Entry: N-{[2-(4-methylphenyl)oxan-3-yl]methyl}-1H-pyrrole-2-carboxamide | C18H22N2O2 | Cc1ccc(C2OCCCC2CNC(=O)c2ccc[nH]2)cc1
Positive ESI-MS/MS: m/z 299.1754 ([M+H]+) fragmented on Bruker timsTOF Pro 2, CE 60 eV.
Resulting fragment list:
strong (>30%): 94.029 [C5H4NO+]
medium (5-30%): 66.034 [C4H4N+] 105.070 [C8H9+] 128.063 [C10H8+] 141.071 [C11H9+]
weak (<5%): 79.054 [C6H7+] 115.055 [C9H7+] 127.055 [C10H7+] 130.078 [C10H10+] 143.086 [C11H11+]
